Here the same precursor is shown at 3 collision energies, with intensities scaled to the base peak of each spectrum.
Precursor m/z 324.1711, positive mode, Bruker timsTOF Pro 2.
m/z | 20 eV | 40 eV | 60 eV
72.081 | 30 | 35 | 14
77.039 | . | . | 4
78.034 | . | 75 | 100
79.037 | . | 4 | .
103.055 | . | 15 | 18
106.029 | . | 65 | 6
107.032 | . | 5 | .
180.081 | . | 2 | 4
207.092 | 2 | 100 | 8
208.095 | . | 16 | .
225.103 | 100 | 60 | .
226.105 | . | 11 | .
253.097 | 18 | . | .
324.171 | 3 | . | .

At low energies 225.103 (C14H13N2O+) dominates the spectrum; 78.034 (C5H4N+) does so at high energies.
adduct: [M+H]+
formula: C19H21N3O2
smiles: O=C(NC(Cc1ccccc1)C(=O)N1CCCC1)c1ccccn1
